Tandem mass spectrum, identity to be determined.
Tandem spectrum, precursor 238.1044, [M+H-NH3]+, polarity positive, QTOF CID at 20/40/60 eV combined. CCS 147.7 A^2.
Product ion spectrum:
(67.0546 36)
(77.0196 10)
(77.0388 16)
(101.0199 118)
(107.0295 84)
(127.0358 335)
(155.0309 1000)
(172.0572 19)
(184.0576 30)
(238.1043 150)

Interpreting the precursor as [M+H-NH3]+ gives M = 238.1044 + 16.0193, i.e. 254.1237 Da.
Formula: C13H16F2N2O, +2.4 ppm, RDBE 6 (one of 15 candidates at 10 ppm).
The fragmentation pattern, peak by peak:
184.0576 C9H8F2NO+, loss of C4H6
155.0309 C8H5F2O+, loss of C5H9N
127.0358 C7H5F2+, loss of C6H9NO
107.0295 C7H4F+, loss of C6H10FNO
67.0546 C5H7+, loss of C8H7F2NO
Which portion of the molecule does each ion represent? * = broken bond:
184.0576 *CNC(=O)c1cc(F)c(C)cc1F
155.0309 *C(=O)c1cc(F)c(C)cc1F
127.0358 *c1cc(F)c(C)cc1F
67.0546 *CC1CC(*)C1
Best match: C1(N)CC(CNC(=O)c2cc(F)c(C)cc2F)C1 [C13H16F2N2O]
